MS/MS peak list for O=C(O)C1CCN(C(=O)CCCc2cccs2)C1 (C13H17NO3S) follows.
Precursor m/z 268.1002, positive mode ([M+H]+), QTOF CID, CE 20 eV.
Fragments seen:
strong (>30%): 116.071 [C5H10NO2+] 153.038 [C8H9OS+] 268.101 [C13H18NO3S+]
medium (5-30%): 97.011 [C5H5S+] 98.060 [C5H8NO+] 184.098 [C9H14NO3+]
weak (<5%): 111.027 [C6H7S+] 125.042 [C7H9S+] 135.027 [C8H7S+] 250.090 [C13H16NO2S+]
Ion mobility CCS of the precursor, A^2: 157.5
